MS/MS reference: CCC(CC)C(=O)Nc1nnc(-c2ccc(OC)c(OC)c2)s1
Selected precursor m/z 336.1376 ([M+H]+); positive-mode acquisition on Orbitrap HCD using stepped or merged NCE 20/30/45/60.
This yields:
msms = [(71.0855,5),(75.0011,8),(154.0084,2),(163.0629,15),(164.0708,8),(194.0384,3),(196.0429,3),(222.0336,17),(223.0414,11),(238.0647,100),(336.1374,79)]
